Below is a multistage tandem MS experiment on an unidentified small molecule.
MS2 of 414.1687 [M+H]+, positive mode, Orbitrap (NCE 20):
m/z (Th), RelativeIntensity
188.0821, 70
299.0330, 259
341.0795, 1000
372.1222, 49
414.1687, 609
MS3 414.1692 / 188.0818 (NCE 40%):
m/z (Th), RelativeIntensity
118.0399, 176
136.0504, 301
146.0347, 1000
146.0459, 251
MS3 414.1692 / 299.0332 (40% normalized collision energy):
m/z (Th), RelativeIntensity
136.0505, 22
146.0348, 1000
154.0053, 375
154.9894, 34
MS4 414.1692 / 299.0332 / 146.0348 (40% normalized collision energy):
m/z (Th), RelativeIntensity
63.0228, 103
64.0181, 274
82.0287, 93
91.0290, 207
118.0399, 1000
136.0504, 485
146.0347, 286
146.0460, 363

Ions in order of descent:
C21H25ClN5O2+, minus C11H15ClN2O gives C10H10N3O+
C21H25ClN5O2+, minus C7H17N gives C14H8ClN4O2+, minus C7H4ClNO gives C7H4N3O+
Q: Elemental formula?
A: C21H24ClN5O2
Q: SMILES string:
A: CC(C)CNC(=O)c1ccc(NC(=O)c2cnc3c(cnn3C(C)C)c2)cc1Cl
